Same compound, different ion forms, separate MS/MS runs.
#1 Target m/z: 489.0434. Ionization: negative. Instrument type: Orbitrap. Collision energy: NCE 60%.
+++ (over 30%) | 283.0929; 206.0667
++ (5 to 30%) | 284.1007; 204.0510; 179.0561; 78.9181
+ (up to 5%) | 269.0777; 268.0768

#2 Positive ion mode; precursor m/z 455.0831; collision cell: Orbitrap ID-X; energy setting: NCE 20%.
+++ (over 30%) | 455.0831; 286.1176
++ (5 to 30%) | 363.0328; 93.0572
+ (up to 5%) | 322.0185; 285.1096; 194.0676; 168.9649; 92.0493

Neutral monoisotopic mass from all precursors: 454.0740 from 489.0434 as [M+Cl]-; 454.0758 from 455.0831 as [M+H]+.
Formula: C20H19BrN6O2
Fragments: from the [M+H]+ precursor, 363.0328 C14H14BrN5O2+, 286.1176 C13H14N6O2+, 168.9649 C7H6Br+, 93.0572 C6H7N+
Class: Organoheterocyclic compounds > Imidazopyrimidines > Purines and purine derivatives
Smiles: Cn1c(=O)c2c(nc(NCc3cccnc3)n2Cc2cccc(Br)c2)n(C)c1=O
Name: 7-[(3-bromophenyl)methyl]-1,3-dimethyl-8-(3-pyridinylmethylamino)purine-2,6-dione
